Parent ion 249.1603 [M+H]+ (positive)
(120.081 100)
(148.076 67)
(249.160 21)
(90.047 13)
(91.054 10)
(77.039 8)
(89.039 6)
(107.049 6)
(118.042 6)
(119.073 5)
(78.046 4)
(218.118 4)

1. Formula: C14H20N2O2
2. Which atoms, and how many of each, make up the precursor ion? C14H21N2O2+
3. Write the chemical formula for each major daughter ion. 148.076 C9H10NO+, 120.081 C8H10N+, 91.054 C7H7+, 90.047 C7H6+, 77.039 C6H5+
4. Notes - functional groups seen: amide; benzene ring
5. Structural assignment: CNC(=O)c1ccc(CN(C)C(=O)C(C)C)cc1
6. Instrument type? Bruker timsTOF Pro 2
7. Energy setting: 20/40/60 eV combined
8. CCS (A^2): 164.4
